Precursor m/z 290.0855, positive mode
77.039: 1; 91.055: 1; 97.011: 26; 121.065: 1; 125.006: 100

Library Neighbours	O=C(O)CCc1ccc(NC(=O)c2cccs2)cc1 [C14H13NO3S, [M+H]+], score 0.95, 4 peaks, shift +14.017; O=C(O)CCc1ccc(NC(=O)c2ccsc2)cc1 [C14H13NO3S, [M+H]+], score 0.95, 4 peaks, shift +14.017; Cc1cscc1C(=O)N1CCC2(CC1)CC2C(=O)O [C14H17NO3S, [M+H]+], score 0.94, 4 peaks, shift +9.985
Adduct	[M+H]+
Neutral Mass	289.0773
Formula	C15H15NO3S
Smiles	COC(=O)C(NC(=O)c1sccc1C)c1ccccc1
Instrument	Bruker timsTOF Pro 2
Collision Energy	60 eV
Ccs	163.0
